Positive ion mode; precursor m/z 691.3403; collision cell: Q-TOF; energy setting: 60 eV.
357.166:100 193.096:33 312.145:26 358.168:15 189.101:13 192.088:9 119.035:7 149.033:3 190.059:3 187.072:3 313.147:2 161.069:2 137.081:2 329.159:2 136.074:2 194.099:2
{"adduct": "[2M+Na]+", "neutral_mass": "334.1753", "formula": "C15H22N6O3", "fragments": "357.166 C15H22N6NaO3+; 192.088 C8H10N5O+", "smiles": "Cc1cc(Cn2nnc(C(=O)NC(C)(C(N)=O)C(C)C)c2C)on1"}
